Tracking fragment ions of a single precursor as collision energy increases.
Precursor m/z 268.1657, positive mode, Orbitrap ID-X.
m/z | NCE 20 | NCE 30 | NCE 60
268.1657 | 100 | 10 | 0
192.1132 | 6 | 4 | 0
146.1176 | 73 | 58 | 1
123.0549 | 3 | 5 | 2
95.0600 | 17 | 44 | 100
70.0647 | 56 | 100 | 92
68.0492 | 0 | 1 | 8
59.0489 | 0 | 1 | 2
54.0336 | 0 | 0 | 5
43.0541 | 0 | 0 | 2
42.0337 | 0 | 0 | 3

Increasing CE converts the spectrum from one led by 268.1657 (C13H22N3O3+) to one led by 95.0600 (C5H7N2+).
- What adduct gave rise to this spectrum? [M+H]+
- Which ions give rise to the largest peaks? 146.1176 C7H16NO2+; 95.0600 C5H7N2+; 70.0647 C4H8N+
- Formula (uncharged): C13H21N3O3
- Please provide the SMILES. COCCOC1CCN(C(=O)Cc2cnn(C)c2)C1
